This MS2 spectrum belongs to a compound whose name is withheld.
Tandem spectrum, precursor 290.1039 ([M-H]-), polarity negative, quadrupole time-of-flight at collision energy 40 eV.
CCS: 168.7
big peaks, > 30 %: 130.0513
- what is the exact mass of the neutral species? 291.1107
- Which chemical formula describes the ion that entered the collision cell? C15H16NO5-
- What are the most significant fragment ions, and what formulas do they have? 130.0513 C5H8NO3-
- Looking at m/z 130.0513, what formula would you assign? C5H8NO3-
- What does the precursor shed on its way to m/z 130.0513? C10H8O2
- Candidate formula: C15H17NO5
- Count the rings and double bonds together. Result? 8
- What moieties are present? carboxylic acid, amide, benzene ring, morpholine
- Elucidated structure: O=C(O)C1CN(C(=O)Cc2ccc3c(c2)CCO3)CCO1
- Exam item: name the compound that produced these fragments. 4-[2-(2,3-dihydro-1-benzofuran-5-yl)acetyl]morpholine-2-carboxylic acid
